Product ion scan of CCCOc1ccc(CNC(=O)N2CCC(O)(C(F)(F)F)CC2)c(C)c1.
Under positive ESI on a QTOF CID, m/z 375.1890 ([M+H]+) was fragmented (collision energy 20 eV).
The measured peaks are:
121.0658 [8]; 163.1126 [64];
196.0588 [100]; 225.0856 [21];
375.1891 [2]
